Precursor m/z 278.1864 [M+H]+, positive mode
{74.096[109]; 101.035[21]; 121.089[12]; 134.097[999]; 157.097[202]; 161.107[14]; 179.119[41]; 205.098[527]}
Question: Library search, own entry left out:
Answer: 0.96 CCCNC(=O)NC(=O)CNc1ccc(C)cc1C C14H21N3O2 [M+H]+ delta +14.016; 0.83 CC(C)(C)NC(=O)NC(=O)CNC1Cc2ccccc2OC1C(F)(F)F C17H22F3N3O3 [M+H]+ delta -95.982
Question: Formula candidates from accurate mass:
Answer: C15H23N3O2 (+0.3 ppm), C12H24FN3O3 (-3.8 ppm), C13H28NO3P (-5.6 ppm); 8 CHNOPSFCl formulas within 10 ppm
Question: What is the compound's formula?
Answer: C15H23N3O2
Question: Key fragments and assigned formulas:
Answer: 205.098 C11H13N2O2+, 179.119 C10H15N2O+, 157.097 C7H13N2O2+, 134.097 C9H12N+, 74.096 C4H12N+
Question: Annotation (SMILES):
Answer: Cc1ccc(NCC(=O)NC(=O)NCC(C)C)c(C)c1
Question: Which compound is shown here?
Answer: 1-{2-[(2,4-dimethylphenyl)amino]acetyl}-3-(2-methylpropyl)urea
Question: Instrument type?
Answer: Bruker timsTOF Pro 2
Question: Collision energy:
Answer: 20 eV
Question: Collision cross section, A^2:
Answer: 174.1
